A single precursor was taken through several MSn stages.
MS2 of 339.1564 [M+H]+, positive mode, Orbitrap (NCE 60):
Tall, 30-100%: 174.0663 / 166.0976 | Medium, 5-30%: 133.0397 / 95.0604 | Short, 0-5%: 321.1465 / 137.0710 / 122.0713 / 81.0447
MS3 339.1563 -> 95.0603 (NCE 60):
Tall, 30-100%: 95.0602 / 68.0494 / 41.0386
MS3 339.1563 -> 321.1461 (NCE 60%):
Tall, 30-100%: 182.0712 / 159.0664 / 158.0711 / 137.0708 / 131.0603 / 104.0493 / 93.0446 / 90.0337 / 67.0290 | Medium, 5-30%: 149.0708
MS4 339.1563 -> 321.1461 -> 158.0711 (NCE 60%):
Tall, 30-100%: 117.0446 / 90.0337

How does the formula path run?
C17H19N6O2+ -(H2O)-> C17H17N6O+ -(C8H9N3O)-> C9H8N3+
1. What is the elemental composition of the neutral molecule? C17H18N6O2
2. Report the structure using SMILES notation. Cc1nc2ccc(NC(=O)c3cc(N4CCOCC4)ncn3)cc2[nH]1
